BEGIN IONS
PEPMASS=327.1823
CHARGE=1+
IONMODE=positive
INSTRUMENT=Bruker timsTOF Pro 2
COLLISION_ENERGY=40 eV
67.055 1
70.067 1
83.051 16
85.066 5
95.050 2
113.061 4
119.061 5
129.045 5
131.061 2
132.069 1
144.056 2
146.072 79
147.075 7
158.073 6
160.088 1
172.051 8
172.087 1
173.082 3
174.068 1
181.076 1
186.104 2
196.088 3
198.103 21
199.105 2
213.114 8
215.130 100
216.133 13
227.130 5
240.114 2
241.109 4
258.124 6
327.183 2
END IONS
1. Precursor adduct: [M+H]+
2. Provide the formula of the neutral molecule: C18H22N4O2
3. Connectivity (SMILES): CC1CC(C(=O)Nc2nc3ccccc3nc2N2CCCC2)CO1
